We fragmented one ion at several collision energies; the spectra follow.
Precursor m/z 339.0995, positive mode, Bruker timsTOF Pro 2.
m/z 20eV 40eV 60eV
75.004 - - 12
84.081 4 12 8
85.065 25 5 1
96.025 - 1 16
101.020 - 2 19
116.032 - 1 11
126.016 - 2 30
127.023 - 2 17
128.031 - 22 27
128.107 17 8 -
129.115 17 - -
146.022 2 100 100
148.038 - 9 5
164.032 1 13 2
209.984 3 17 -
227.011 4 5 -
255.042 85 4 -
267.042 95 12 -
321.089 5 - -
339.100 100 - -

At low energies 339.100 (C13H18F3N2O3S+) dominates the spectrum; 146.022 (C6H3F3N+) does so at high energies.
Identify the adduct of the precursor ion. [M+H]+. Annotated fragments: 267.042 C9H10F3N2O2S+, 255.042 C8H10F3N2O2S+, 209.984 C6H3F3NO2S+, 146.022 C6H3F3N+, 129.115 C7H15NO+, 128.107 C7H14NO+, 85.065 C5H9O+, 84.081 C5H10N+. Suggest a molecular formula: C13H17F3N2O3S. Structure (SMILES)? CCN(CC1CCCO1)S(=O)(=O)c1ccc(C(F)(F)F)nc1.
